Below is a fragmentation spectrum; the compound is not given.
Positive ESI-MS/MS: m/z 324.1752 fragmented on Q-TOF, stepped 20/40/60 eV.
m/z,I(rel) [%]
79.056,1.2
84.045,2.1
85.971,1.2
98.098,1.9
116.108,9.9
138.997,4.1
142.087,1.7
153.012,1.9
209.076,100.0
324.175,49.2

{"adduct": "[M+H]+", "neutral_mass": "323.1667", "precursor_ion": "C16H26N3O2S+", "fragments": "209.076 C10H13N2OS+, 138.997 C5H3N2OS+, 116.108 C6H14NO+", "formula": "C16H25N3O2S", "rdbe": "6", "groups": "urea; morpholine; thiazole", "smiles": "CC1CN(C(=O)Nc2nc3c(s2)CCCCCC3)CC(C)O1"}
